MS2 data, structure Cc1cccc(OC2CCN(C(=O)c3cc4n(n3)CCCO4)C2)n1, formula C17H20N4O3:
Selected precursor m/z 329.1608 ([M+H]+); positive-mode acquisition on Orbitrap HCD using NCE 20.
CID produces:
329.161 (999), 220.108 (980), 169.061 (271), 162.091 (163), 151.050 (366), 99.080 (65)
